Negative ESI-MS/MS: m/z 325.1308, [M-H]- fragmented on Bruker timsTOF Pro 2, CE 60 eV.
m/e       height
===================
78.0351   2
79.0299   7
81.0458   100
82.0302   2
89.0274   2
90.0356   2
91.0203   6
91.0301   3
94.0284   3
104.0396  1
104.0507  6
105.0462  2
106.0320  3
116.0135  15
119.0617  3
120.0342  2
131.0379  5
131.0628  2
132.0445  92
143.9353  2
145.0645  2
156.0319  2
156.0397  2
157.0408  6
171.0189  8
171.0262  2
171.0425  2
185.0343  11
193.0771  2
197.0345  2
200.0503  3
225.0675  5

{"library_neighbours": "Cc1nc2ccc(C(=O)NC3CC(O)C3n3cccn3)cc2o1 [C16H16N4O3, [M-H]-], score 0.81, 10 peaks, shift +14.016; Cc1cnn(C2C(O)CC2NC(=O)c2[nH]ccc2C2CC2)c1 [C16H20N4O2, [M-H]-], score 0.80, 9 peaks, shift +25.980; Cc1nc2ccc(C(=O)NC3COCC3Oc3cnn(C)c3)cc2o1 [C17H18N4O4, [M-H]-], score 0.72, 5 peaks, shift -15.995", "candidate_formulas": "C17H18N4O3 (+0.6 ppm), C16H23ClN2O3 (-5.0 ppm), C9H19FN6O6 (+9.4 ppm); 46 CHNOPSFCl formulas within 10 ppm", "formula": "C17H18N4O3", "smiles": "Cc1cnn(C2C(O)CC2NC(=O)c2ccc3nc(C)oc3c2)c1"}
